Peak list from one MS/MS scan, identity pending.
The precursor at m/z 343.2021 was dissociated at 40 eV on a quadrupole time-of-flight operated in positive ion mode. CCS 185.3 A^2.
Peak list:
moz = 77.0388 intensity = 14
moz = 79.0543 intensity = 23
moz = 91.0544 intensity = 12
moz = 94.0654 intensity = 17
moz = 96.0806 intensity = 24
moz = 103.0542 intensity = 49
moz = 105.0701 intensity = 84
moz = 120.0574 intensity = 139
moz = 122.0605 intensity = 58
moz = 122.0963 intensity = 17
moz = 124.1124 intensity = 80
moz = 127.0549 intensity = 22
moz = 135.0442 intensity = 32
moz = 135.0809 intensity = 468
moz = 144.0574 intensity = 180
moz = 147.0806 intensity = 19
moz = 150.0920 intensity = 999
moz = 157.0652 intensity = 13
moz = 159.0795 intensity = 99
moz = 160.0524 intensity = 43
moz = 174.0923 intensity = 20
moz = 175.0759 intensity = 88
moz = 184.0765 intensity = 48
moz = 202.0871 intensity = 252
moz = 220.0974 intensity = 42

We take [M+H]+, so the intact neutral weighs 343.2021 - 1.0073 = 342.1948 Da.
10 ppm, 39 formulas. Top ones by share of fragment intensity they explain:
C13H26N8OS -0.6 ppm, 91%
C20H26N2O3 +1.4 ppm, 97%
C14H27N6O2P +4.4 ppm, 88%
Scoring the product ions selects C20H26N2O3 (mass error +1.4 ppm, RDBE 9).
Sub-formulas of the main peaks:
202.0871 C12H12NO2+, loss of C8H15NO
150.0920 C9H12NO+, loss of C11H15NO2
144.0574 C10H8O+, loss of C10H19N2O2
135.0809 C9H11O+, loss of C11H16N2O2
120.0574 C8H8O+, loss of C12H19N2O2
Observed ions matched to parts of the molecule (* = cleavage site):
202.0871 *C(=O)N1CC(*)CC1c1cccc(OC)c1
150.0920 *C(=O)c1cc(C)n(CC)c1C
135.0809 *CC(*)c1cccc(OC)c1
120.0574 *C(*)c1cccc(OC)c1
Assigned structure CCn1c(C)cc(C(=O)N2CC(O)CC2c2cccc(OC)c2)c1C; molecular formula C20H26N2O3.
